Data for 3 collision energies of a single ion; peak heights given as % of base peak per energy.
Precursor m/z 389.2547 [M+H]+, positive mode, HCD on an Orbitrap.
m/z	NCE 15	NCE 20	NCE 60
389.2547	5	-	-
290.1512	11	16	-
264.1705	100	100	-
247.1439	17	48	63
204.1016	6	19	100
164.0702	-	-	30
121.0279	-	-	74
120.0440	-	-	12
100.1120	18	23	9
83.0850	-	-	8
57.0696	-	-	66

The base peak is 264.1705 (C14H22N3O2+) when the collision energy is low and 204.1016 (C12H14NO2+) when it is high.
Which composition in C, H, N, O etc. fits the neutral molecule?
C21H32N4O3
SMILES:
CC(C)(C)C(=O)Nc1ccc(C(=O)NCCNC(=O)NC2CCCCC2)cc1
Record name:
N-(2-(3-cyclohexylureido)ethyl)-4-pivalamidobenzamide
